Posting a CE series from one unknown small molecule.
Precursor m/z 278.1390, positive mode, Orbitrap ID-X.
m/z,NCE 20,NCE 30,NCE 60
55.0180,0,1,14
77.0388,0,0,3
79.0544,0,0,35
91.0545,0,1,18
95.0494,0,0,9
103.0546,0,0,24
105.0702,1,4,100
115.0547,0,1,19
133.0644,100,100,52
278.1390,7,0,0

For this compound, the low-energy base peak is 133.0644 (C9H9O+) and the high-energy base peak is 105.0702 (C8H9+).
{"adduct": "[M+H]+", "fragments": "133.0644 C9H9O+, 115.0547 C9H7+, 105.0702 C8H9+, 103.0546 C8H7+, 91.0545 C7H7+, 79.0544 C6H7+, 55.0180 C3H3O+", "formula": "C15H19NO4", "smiles": "COC1(C(=O)O)CCN(C(=O)c2ccccc2CC)C1"}
